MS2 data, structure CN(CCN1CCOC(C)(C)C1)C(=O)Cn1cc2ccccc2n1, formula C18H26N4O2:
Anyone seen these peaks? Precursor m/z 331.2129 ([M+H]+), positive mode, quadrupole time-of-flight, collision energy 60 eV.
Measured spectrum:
TALL (above 30% of base peak): [131.061]
MEDIUM (5-30%): [77.039,86.060,104.050]
SHORT (below 5%): [142.123]
Collision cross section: 172.7
